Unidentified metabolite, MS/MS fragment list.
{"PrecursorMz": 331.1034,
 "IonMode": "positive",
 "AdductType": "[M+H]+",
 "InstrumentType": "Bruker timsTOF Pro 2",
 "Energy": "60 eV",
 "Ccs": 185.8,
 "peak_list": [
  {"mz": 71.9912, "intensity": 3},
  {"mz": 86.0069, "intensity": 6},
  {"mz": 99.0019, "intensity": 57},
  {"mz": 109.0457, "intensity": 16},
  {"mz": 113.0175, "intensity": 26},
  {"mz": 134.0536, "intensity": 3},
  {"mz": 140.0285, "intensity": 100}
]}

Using [M+H]+, the arithmetic 331.1034 - 1.0073 gives 330.0961 Da for M.
formula_candidates=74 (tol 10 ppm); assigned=C16H15FN4OS; error=+3.2 ppm; rdbe=11
Interpretation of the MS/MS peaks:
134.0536 C9H7F+, loss of C7H9N4OS
109.0457 C7H6F+, loss of C9H10N4OS; fluorobenzyl
What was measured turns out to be n1sc(NC(=O)NC2CC(c3ccc(F)cc3)C2)c(C#N)c1C, i.e. C16H15FN4OS.
